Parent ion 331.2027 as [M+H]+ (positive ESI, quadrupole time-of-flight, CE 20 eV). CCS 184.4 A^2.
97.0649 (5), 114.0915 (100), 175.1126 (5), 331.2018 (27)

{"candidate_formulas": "C19H26N2O3 (+3.3 ppm), C13H27N6O2P (+6.4 ppm), C24H26O (-8.9 ppm); 26 CHNOPSFCl formulas within 10 ppm", "formula": "C19H26N2O3", "smiles": "O=C(NCc1cccc(OC2CCCC2)c1)NC1CC2CCC1O2"}
